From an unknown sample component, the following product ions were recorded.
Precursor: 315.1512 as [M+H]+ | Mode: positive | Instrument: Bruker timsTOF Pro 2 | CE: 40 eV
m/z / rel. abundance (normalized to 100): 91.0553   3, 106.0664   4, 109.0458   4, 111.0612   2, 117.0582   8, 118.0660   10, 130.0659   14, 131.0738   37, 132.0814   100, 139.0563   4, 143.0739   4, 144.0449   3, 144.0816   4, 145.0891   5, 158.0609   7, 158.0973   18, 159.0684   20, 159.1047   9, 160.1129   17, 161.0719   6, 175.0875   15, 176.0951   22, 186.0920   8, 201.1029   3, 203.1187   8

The [M+H]+ assignment implies a neutral mass of 315.1512 - 1.0073 = 314.1439 Da.
Mass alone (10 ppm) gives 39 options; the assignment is C18H19FN2O2, error +2.8 ppm, RDBE 10.
The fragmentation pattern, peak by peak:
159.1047 C11H13N+, loss of C7H7FNO2
159.0684 C10H9NO+, loss of C8H11FNO
145.0891 C10H11N+, loss of C8H9FNO2
144.0449 C9H6NO+, loss of C9H14FNO
139.0563 C8H8FO+, loss of C10H12N2O
109.0458 C7H6F+, loss of C11H14N2O2; fluorobenzyl
Substructures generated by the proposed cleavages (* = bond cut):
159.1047 *CCN1CCCc2c(*)cccc21
159.0684 *C(=O)c1cccc2c1CCCN2*
145.0891 *CN1CCCc2c(*)cccc21
144.0449 *CCc1c(*)cccc1C(N)=O
Conclusion: 1-[2-(3-fluorophenoxy)ethyl]-1,2,3,4-tetrahydroquinoline-5-carboxamide, C18H19FN2O2, NC(=O)c1cccc2c1CCCN2CCOc1cccc(F)c1.
